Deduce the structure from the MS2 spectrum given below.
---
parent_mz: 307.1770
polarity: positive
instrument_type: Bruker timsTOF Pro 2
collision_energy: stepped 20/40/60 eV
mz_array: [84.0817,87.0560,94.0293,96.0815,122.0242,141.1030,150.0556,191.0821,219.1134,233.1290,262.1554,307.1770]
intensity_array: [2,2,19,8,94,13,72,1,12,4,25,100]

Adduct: [M+H]+. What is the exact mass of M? 306.1692. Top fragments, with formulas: 262.1554 C14H20N3O2+, 233.1290 C13H17N2O2+, 219.1134 C12H15N2O2+, 150.0556 C8H8NO2+, 141.1030 C7H13N2O+, 122.0242 C6H4NO2+, 96.0815 C6H10N+, 94.0293 C5H4NO+. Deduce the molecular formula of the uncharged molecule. C15H22N4O3. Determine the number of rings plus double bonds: 7. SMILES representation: CCOc1ccc(C(=O)NC2CCN(CC(N)=O)CC2)cn1.
